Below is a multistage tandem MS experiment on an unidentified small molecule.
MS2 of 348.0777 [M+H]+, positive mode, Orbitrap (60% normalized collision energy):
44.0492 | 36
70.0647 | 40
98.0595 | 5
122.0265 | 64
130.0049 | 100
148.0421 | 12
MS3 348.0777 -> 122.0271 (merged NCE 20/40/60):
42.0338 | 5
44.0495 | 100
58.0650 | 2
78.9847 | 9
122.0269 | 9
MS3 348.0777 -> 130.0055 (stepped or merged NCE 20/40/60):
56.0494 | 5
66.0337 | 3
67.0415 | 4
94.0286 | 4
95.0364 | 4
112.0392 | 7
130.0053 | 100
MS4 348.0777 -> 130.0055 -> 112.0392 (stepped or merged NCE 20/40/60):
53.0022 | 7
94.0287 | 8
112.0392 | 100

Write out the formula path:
C13H19ClN3O4S+ -(C10H11ClN2O2)-> C3H8NO2S+
C13H19ClN3O4S+ -(C8H14N2O3S)-> C5H5ClNO+
Q: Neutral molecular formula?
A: C13H18ClN3O4S
Q: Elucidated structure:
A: CN(CC(=O)N1CCC(Oc2ccncc2Cl)C1)S(C)(=O)=O
